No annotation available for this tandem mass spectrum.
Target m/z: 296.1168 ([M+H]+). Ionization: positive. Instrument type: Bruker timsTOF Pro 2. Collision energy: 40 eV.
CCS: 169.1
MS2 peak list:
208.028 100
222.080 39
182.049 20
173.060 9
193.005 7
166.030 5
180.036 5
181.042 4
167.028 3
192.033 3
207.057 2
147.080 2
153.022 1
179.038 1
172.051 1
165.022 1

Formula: C14H18ClN3O2
Groups: amide, benzene ring, imidazole, aryl chloride
Smiles: CCOC(CC)C(=O)Nc1nc2cc(Cl)ccc2n1C
Name: N-(5-chloro-1-methyl-1H-1,3-benzodiazol-2-yl)-2-ethoxybutanamide
